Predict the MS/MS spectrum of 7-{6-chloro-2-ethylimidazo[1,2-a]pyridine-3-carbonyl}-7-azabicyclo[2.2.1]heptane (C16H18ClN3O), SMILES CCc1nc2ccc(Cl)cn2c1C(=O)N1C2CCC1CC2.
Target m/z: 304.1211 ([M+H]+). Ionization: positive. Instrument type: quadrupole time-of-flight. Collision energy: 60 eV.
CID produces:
207.032 : 7 C10H8ClN2O+, 181.053 : 12 C9H10ClN2+, 179.038 : 55 C9H8ClN2+, 166.030 : 46,
165.022 : 8 C8H6ClN2+, 153.022 : 6 C7H6ClN2+, 111.995 : 100, 76.018 : 8 C5H2N+
